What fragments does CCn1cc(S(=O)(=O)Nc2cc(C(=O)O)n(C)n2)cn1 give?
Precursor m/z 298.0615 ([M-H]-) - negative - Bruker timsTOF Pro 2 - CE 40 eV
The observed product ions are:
- ABUNDANT, above 30% of base peak: 77.9646; 95.0606; 174.0341
- LOW ABUNDANCE, below 5%: 117.9845; 159.0243
CCS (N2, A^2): 171.4
